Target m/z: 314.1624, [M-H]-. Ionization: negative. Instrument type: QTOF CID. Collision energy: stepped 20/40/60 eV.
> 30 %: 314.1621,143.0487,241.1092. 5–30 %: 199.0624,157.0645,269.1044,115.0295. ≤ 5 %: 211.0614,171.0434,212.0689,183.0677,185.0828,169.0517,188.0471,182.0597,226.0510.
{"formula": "C16H21N5O2", "smiles": "CCCN(CC(=O)N(C)C)C(=O)c1ccc(-c2ncn[nH]2)cc1"}
